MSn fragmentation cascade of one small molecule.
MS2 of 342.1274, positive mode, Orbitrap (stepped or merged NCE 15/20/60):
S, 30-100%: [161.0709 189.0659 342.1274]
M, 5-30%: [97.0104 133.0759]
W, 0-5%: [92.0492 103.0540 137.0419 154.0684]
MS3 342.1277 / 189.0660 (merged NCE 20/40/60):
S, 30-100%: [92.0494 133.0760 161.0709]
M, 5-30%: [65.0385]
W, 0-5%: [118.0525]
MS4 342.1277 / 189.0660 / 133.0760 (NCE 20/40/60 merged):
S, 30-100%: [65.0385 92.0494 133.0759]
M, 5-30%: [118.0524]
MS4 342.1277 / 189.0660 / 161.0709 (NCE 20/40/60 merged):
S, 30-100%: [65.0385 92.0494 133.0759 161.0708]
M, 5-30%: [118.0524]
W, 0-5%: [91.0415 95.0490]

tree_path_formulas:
C18H20N3O2S+, minus C8H11NS gives C10H9N2O2+, minus C2O2 gives C8H9N2+
C18H20N3O2S+, minus C8H11NS gives C10H9N2O2+, minus CO gives C9H9N2O+
Adduct: [M+H]+
Formula: C18H19N3O2S
Smiles: Cn1c(=O)n(CC(=O)N2CCCC2c2ccsc2)c2ccccc21
